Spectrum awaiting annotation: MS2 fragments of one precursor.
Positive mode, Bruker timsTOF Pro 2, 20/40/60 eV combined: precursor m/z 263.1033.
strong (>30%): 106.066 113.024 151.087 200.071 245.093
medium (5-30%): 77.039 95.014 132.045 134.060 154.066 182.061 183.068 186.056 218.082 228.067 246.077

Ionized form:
[M+H]+
Exact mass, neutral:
262.0954
What's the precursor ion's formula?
C13H15N2O4+
Fragment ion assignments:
245.093 C13H13N2O3+, 200.071 C12H10NO2+, 151.087 C8H11N2O+, 113.024 C5H5O3+, 106.066 C7H8N+
Assign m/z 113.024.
C5H5O3+
Annotated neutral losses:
H2O (water) to 245.093
What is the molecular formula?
C13H14N2O4
Note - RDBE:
8
Detected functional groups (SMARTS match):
carboxylic acid, amide, benzene ring
Which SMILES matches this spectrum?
c1cc(NC(=O)C2(C(=O)O)CC2)ccc1CC(N)=O
